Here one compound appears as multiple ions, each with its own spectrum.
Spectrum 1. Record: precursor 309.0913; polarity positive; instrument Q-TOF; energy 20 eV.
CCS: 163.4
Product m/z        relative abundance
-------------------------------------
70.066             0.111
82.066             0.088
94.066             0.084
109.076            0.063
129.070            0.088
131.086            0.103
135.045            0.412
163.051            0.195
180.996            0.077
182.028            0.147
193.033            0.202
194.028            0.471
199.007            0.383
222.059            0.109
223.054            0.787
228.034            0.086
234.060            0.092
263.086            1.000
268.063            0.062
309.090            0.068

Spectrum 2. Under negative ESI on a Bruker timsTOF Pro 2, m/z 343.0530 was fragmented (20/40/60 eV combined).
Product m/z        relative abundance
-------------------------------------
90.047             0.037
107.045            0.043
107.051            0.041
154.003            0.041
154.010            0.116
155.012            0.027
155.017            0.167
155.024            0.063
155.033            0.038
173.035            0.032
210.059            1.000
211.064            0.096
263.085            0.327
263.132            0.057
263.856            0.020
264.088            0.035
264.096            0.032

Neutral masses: 308.0840 from 309.0913 as [M+H]+, 308.0836 from 343.0530 as [M+Cl]-.
{"formula": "C14H16N2O4S", "fragments": "from the [M+Cl]- precursor, 263.085 C13H15N2O2S-, 210.059 C10H12NO2S-, 155.017 C7H7O2S-, 107.051 C7H7O-, 90.047 C7H6-", "smiles": "S(=O)(=O)(c1cccc(CC(=O)O)c1)N(CC=C)CCC#N"}
